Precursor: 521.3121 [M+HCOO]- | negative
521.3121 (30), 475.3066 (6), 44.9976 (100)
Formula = C28H44O6
Fragments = 475.3066 C28H43O6-
Smiles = C=C(CC(O)C(C)(O)C1CCC2(O)C3=CC(=O)C4CC(O)C(O)CC4(C)C3CCC12C)C(C)C
Name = Ergosta-7,24(28)-dien-6-one, 2,3,14,20,22-pentahydroxy-, (2beta,3beta,5beta,22R)-
Main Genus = Polyporus
Instrument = Orbitrap ID-X
Collision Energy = NCE 20%
